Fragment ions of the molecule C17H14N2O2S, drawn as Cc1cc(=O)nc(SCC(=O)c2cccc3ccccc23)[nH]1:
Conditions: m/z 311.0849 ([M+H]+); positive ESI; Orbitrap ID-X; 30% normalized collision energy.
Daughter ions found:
strong (>30%): 155.0494 [C11H7O+] 155.0277 [C6H7N2OS+] 141.0701 [C11H9+]
medium (5-30%): 311.0858 [C17H15N2O2S+] 293.0753 [C17H13N2OS+] 183.0229 143.0277 [C5H7N2OS+] 96.0445
weak (<5%): 210.0378 169.0653 [C12H9O+] 109.0399 [C5H5N2O+]
